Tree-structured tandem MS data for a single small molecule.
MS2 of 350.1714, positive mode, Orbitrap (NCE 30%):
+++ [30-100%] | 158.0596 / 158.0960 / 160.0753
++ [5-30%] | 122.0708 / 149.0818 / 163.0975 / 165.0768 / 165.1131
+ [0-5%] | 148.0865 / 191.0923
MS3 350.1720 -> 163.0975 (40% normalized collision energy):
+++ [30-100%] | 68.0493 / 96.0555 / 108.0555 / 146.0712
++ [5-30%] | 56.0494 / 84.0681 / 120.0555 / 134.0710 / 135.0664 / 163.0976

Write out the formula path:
C18H20N7O+ -(C10H9N3O)-> C8H11N4+
Question: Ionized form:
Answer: [M+H]+
Question: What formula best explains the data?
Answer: C18H19N7O
Question: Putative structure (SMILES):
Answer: c1ccnc(N2CCN(C(=O)c3cn(-c4ccc(C)cc4)nn3)CC2)n1
